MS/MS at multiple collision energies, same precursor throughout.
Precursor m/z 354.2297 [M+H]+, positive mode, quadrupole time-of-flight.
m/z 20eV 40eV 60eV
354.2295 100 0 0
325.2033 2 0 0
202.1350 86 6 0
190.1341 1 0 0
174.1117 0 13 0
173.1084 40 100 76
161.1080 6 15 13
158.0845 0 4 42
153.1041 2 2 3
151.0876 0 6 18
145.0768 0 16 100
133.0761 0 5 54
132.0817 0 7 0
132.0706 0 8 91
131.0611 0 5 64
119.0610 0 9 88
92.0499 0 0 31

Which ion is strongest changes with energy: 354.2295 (C20H28N5O+) at the low end, 145.0768 (C9H9N2+) at the high end.
1. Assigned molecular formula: C20H27N5O
2. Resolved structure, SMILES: CCCn1c(CNCC2CCOC2c2ccnn2C)nc2ccccc21
